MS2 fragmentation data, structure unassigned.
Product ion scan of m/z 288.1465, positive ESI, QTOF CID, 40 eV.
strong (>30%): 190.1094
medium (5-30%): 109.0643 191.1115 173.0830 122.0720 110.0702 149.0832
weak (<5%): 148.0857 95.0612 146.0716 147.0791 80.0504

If [M+H]+ is correct, the neutral compound is 288.1465 - 1.0073 = 287.1392 Da.
Formula: C14H17N5O2, +3.5 ppm, RDBE 9 (one of 19 candidates at 10 ppm).
Subformula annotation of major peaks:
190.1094 C9H12N5+, loss of C5H6O2
173.0830 C9H9N4+, loss of C5H9NO2
148.0857 C8H10N3+, loss of C6H8N2O2
146.0716 C8H8N3+, loss of C6H10N2O2
122.0720 C6H8N3+, loss of C8H10N2O2
95.0612 C5H7N2+, loss of C9H11N3O2
80.0504 C5H6N+, loss of C9H12N4O2
Substructure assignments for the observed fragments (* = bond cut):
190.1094 *Nc1cc(C)nn1-c1ccc(C)nn1
173.0830 *c1cc(C)nn1-c1ccc(C)nn1
95.0612 *c1ccc(C)nn1
Compound: Cc1ccc(-n2nc(C)cc2NC(=O)C2CCOC2)nn1; Formula: C14H17N5O2
